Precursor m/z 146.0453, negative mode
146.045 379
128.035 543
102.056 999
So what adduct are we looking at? [M-H]-. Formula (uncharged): C5H9NO4. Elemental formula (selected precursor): C5H8NO4-. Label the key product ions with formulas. 128.035 C5H6NO3-, 102.056 C4H8NO2-. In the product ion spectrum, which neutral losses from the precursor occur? H2O (water) to 128.035; CO2 (carbon dioxide) to 102.056. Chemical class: Amino acids, peptides, and analogues. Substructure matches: carboxylic acid, primary amine. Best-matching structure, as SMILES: OC(=O)CCC(N)C(=O)O. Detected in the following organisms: Caenorhabditis elegans, Pisum sativum, Escherichia coli, Vicia faba and others. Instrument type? Orbitrap ID-X. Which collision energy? NCE 20.
